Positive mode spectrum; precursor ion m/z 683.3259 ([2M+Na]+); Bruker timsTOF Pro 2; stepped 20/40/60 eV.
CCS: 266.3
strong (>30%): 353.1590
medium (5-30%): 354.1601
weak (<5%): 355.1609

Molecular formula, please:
C17H22N4O3
